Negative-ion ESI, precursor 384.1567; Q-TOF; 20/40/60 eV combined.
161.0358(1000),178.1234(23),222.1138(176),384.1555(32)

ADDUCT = [M-H]-
FORMULA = C20H23N3O5
SMILES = O=C(O)C1CC2CCCCC2N1C(=O)CCn1c(=O)[nH]c(=O)c2ccccc21
NAME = 1-[3-(2,4-dioxo-1,2,3,4-tetrahydroquinazolin-1-yl)propanoyl]-octahydro-1H-indole-2-carboxylic acid
